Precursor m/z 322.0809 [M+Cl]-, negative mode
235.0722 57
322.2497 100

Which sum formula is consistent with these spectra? C18H14BNO2. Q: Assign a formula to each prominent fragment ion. 235.0722 C18H8B-. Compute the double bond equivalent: 13. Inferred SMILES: OB(O)c1ccc(-n2c3ccccc3c3ccccc32)cc1. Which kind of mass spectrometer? Orbitrap ID-X. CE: NCE 20%.
